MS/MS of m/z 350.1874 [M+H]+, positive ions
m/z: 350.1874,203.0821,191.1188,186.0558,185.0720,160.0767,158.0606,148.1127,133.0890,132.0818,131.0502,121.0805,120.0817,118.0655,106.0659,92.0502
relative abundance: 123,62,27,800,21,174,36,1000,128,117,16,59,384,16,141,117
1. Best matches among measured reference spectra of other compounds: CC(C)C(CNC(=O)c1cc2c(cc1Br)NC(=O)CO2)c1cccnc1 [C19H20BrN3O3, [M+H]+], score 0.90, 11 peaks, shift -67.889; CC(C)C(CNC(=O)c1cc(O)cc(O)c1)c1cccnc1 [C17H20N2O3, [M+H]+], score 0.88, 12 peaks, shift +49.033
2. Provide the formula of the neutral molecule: C21H23N3O2
3. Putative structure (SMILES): CC(C)C(CNC(=O)c1cn(C)c(=O)c2ccccc12)c1cccnc1
4. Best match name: 2-methyl-N-[3-methyl-2-(pyridin-3-yl)butyl]-1-oxo-1,2-dihydroisoquinoline-4-carboxamide
5. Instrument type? Bruker timsTOF Pro 2
6. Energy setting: 40 eV
7. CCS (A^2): 190.6
